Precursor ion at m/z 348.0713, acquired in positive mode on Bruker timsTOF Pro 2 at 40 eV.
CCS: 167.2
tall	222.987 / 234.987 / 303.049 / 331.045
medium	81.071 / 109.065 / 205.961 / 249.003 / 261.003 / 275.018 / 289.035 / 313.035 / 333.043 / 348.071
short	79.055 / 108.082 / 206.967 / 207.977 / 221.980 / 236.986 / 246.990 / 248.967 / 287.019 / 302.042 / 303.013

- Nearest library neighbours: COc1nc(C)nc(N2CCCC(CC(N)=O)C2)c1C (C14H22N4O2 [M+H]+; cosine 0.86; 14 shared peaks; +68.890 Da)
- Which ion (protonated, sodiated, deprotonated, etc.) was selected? [M+H]+
- Candidate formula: C16H18BrN3O
- Label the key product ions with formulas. 331.045 C16H16BrN2O+, 303.049 C15H16BrN2+, 234.987 C10H8BrN2+
- Give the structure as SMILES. NC(=O)CC1CCCN(c2ccc3cccc(Br)c3n2)C1
